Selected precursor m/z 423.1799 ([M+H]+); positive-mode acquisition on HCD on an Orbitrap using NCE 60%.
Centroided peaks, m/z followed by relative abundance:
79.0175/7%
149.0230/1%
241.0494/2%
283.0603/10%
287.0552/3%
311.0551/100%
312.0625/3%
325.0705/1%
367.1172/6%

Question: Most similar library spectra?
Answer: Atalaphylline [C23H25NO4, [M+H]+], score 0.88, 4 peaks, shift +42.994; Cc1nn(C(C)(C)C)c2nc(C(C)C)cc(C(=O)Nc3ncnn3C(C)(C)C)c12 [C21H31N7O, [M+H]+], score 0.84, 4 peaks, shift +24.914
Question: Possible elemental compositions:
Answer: C25H26O6 (-0.7 ppm), C17H30N2O8S (+0.8 ppm), C21H22F4N4O (-0.8 ppm), C24H21F3N4 (+1.9 ppm), C22H18N10 (+2.4 ppm); 83 CHNOPSFCl formulas within 5 ppm
Question: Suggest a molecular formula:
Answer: C25H26O6
Question: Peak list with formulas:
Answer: 367.1172 C21H19O6+, 311.0551 C17H11O6+, 287.0552 C15H11O6+, 283.0603 C16H11O5+, 79.0175 C5H3O+
Question: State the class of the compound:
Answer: Phenylpropanoids and polyketides / Flavonoids
Question: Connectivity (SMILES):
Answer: CC(C)=CCc1cc(-c2cc(=O)c3c(O)cc(O)c(CC=C(C)C)c3o2)cc(O)c1O
Question: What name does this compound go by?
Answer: Epimedokoreanin B
